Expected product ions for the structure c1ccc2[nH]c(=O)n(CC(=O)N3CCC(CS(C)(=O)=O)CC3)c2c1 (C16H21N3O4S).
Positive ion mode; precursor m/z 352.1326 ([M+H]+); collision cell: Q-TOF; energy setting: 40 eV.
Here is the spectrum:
质荷比       相对强度
147.056   100
178.090   24
119.061   20
98.097    10
